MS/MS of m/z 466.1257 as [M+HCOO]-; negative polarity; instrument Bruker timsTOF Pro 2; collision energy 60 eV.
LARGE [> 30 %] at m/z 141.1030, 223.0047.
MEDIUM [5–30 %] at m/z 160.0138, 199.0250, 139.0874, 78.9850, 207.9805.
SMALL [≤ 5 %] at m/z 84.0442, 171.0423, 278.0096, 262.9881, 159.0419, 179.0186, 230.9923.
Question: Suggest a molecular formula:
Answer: C17H22F3N3O4S
Question: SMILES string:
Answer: CC(=O)NC1CCN(C(=O)NCc2cc(C(F)(F)F)cc(S(C)(=O)=O)c2)CC1
Question: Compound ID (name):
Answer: 4-acetamido-N-{[3-methanesulfonyl-5-(trifluoromethyl)phenyl]methyl}piperidine-1-carboxamide
